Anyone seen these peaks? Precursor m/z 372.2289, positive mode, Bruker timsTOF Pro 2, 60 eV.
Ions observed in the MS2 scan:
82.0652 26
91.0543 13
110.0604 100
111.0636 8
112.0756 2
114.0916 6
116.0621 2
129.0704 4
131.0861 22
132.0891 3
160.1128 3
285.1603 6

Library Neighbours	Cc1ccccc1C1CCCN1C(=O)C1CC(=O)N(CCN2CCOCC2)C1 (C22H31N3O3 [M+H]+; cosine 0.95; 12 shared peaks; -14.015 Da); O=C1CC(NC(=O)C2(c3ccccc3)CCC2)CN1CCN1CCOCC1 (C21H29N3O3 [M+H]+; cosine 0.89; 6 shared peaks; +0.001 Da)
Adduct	[M+H]+
Candidate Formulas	C13H31ClFN7O2 (+1.2 ppm), C21H29N3O3 (+2.0 ppm), C15H31F2N3O5 (-4.2 ppm), C12H34N7O2PS (-4.3 ppm); 42 CHNOPSFCl formulas within 10 ppm
Formula	C21H29N3O3
Smiles	O=C1CC(C(=O)N2CCCC2c2ccccc2)CN1CCN1CCOCC1
Name	1-[2-(morpholin-4-yl)ethyl]-4-(2-phenylpyrrolidine-1-carbonyl)pyrrolidin-2-one
